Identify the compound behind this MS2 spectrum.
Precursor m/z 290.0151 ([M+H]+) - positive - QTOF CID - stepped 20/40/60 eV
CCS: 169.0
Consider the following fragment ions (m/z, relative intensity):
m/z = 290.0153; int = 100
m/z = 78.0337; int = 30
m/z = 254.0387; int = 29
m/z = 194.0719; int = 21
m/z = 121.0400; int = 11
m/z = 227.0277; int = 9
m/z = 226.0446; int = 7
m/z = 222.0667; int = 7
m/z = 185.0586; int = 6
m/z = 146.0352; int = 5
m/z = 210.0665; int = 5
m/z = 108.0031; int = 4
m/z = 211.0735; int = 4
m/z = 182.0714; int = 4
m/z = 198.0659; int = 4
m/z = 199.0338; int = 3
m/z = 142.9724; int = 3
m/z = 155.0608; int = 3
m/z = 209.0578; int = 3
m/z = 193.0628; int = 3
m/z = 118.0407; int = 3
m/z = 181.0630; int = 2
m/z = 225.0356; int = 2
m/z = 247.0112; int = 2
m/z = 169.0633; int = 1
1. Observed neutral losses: ClH (hydrogen chloride) to 254.0387
2. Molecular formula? C13H8ClN3OS
3. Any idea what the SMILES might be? O=c1[nH]c(C=Cc2ccc(Cl)s2)nc2cnccc12
